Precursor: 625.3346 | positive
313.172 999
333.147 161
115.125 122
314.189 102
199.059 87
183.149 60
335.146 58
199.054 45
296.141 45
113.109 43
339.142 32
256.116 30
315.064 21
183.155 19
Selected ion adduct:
[2M+H]+
What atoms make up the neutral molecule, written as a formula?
C16H22F2N2O2
What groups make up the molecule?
amide, secondary amine, benzene ring, piperazine, aryl fluoride
Compound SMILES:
CC1CN(C(=O)CCCOc2ccc(F)cc2F)CC(C)N1
MS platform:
Bruker timsTOF Pro 2
Which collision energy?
40 eV
Collision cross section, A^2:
243.4
